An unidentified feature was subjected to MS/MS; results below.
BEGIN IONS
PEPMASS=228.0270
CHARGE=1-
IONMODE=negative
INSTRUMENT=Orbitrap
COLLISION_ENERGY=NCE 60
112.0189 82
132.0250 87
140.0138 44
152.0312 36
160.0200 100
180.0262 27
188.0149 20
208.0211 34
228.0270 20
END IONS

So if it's [M-H]-, the molecule itself is 228.0270 + 1.0073 = 229.0343 Da.
How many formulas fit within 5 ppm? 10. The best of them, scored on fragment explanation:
C5H7ClF3N5 +0.3 ppm, 87%
C7H13ClFNO2S +1.4 ppm, 23%
C13H5F2NO +1.6 ppm, 87%
C6H13FNO3PS +2.2 ppm, 23%
C10H6F3NO2 -3.4 ppm, 85%
Fragment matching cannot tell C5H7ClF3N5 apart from C10H6F3NO2; the correct formula is C10H6F3NO2 (-3.4 ppm, RDBE 7).
Reading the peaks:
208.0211 C10H4F2NO2-, loss of hydrogen fluoride (FH)
180.0262 C9H4F2NO-, loss of CHFO
160.0200 C9H3FNO-, loss of CH2F2O
140.0138 C9H2NO-, loss of CH3F3O
112.0189 C8H2N-, loss of C2H3F3O2
What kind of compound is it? Coumarins and derivatives
The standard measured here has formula C10H6F3NO2 and structure Nc1ccc2c(C(F)(F)F)cc(=O)oc2c1.
